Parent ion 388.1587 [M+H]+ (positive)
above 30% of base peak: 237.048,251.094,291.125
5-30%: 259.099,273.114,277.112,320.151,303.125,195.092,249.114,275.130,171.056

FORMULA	C19H19F2N5O2
FRAGMENTS	303.125 C18H15N4O+, 237.048 C11H7F2N2O2+
RDBE	12
SMILES	Cn1cc(C2CCN(C(=O)c3c[nH]nc3-c3cccc(OC(F)F)c3)C2)cn1
INSTRUMENT	Bruker timsTOF Pro 2
COLLISION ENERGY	40 eV
CCS	190.2
